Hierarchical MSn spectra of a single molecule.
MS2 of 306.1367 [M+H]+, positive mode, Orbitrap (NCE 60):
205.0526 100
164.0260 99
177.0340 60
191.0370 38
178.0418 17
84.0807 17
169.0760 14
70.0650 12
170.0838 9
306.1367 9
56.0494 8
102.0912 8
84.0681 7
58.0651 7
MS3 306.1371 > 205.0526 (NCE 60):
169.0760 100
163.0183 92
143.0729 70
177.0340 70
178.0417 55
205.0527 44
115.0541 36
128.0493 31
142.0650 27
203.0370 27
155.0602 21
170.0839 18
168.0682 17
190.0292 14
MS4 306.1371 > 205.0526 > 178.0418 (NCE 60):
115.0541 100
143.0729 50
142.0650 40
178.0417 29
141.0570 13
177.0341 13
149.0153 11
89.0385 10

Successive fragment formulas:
C16H21ClN3O+ -(C5H11NO)-> C11H10ClN2+ -(CHN)-> C10H9ClN+
Anyone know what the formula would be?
C16H20ClN3O
SMILES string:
OCCCN1CCN(c2ccnc3cc(Cl)ccc23)CC1
